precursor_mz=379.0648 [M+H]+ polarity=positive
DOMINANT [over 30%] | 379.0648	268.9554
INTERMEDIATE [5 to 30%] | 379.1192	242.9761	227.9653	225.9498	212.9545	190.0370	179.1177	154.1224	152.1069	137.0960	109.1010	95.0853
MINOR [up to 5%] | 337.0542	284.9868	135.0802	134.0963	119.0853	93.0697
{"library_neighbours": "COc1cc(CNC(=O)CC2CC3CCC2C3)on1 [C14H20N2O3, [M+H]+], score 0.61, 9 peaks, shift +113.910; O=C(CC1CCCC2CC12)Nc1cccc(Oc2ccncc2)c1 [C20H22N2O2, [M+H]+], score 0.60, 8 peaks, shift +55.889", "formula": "C17H19BrN2O3", "fragments": "268.9554 C9H6BrN2O3+; 242.9761 C8H8BrN2O2+; 225.9498 C8H5BrNO2+; 154.1224 C9H16NO+; 95.0853 C7H11+", "smiles": "CC12CCCCC1C2C(=O)NN=Cc1cc2c(cc1Br)OCO2", "instrument": "Orbitrap ID-X", "collision_energy": "20% (normalized)"}
